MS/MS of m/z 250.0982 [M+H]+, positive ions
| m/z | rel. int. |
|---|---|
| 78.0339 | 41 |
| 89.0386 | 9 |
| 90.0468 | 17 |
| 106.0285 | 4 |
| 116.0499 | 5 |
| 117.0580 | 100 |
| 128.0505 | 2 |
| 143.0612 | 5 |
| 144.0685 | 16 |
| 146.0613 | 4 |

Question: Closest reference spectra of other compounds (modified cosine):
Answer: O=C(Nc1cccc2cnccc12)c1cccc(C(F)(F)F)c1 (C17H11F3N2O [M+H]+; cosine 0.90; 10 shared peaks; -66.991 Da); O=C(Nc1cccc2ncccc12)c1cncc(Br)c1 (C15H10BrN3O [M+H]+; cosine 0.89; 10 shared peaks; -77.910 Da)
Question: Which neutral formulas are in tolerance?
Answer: C15H11N3O (+2.9 ppm), C14H16ClNO (-4.5 ppm), C7H15F4N3S (-5.5 ppm), C7H15N5O3S (+5.5 ppm), C8H8FN9 (+9.0 ppm); 14 CHNOPSFCl formulas within 10 ppm
Question: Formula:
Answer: C15H11N3O
Question: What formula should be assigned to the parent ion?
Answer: C15H12N3O+
Question: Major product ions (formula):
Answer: 144.0685 C9H8N2+, 143.0612 C9H7N2+, 78.0339 C5H4N+
Question: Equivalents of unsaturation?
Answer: 12
Question: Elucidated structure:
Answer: O=C(Nc1cccc2ncccc12)c1cccnc1
Question: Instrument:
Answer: Bruker timsTOF Pro 2
Question: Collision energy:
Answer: 60 eV
Question: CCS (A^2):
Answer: 159.8
